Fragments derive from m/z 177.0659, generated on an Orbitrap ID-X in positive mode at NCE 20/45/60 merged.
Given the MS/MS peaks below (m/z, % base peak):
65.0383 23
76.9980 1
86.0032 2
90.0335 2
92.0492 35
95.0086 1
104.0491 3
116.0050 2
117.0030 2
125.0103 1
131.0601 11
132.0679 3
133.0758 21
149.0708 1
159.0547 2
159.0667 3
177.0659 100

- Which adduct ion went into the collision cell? [M+H]+
- Which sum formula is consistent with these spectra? C9H8N2O2
- Propose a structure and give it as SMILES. Cc1nc2ccc(C(=O)O)cc2[nH]1
